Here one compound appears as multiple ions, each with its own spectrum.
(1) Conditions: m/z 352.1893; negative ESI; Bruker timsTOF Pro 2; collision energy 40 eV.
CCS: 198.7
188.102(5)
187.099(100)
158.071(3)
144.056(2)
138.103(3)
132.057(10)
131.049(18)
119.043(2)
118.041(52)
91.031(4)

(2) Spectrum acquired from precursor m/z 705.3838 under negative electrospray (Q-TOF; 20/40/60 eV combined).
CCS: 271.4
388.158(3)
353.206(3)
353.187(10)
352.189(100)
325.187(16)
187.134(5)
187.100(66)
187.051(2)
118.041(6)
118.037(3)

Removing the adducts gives 353.1966 from 352.1893 as [M-H]-; 353.1955 from 705.3838 as [2M-H]-.
{"formula": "C18H23N7O", "fragments": "from the [M-H]- precursor, 187.099 C10H11N4-; 138.103 C7H12N3-; 132.057 C7H6N3-; 118.041 C6H4N3-; 91.031 C5H3N2-", "smiles": "CCCc1cc(NC(=O)N2CCN(c3ccc(C#N)cn3)CC2)n(C)n1", "name": "4-(5-cyanopyridin-2-yl)-N-(1-methyl-3-propyl-1H-pyrazol-5-yl)piperazine-1-carboxamide"}
